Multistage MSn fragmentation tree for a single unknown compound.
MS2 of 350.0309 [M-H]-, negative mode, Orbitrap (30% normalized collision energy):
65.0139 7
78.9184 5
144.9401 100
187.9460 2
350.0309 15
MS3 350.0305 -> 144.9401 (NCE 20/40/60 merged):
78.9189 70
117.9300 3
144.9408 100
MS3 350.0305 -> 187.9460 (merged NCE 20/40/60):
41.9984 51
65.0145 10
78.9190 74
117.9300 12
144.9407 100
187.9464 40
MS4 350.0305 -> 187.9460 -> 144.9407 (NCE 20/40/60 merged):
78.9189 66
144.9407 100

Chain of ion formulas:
C15H14BrFN3O- -(C12H12FNO)-> C3H2BrN2-
C15H14BrFN3O- -(C11H11F)-> C4H3BrN3O- -(CHNO)-> C3H2BrN2-
1. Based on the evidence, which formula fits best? C15H15BrFN3O
2. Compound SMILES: O=C(c1[nH]ncc1Br)N1CCCC1Cc1cccc(F)c1
